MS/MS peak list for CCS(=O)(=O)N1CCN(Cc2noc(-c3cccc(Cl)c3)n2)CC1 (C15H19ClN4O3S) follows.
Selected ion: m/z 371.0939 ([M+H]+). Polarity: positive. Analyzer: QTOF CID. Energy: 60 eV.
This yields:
abundant (30-100%)	83.061 [C4H7N2+], 97.077 [C5H9N2+], 191.085
less abundant (5-30%)	68.051 [C4H6N+], 69.058 [C4H7N+], 70.066 [C4H8N+], 80.051 [C5H6N+], 82.053 [C4H6N2+], 96.069 [C5H8N2+], 99.092 [C5H11N2+], 111.000 [C6H4Cl+], 138.996
low abundance (0-5%)	81.045 [C4H5N2+], 81.058 [C5H7N+], 138.011, 167.037 [C8H8ClN2+]
Collision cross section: 189.6
